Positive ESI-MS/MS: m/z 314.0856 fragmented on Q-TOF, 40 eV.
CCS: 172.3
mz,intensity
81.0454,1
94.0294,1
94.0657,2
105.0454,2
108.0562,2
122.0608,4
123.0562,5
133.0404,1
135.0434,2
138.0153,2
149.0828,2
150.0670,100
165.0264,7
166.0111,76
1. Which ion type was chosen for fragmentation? [M+H]+
2. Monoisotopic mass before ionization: 313.0775
3. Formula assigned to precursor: C15H10F2N5O+
4. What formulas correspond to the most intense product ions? 166.0111 C8H2F2NO+
5. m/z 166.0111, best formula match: C8H2F2NO+
6. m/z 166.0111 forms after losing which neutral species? C7H8N4
7. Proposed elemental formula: C15H9F2N5O
8. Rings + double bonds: 13
9. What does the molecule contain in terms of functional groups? nitrile, benzene ring, pyridine, pyrazole, aryl fluoride
10. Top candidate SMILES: Cn1[nH]cc2c(=NC(=O)c3c(F)cc(C#N)cc3F)ccnc1-2
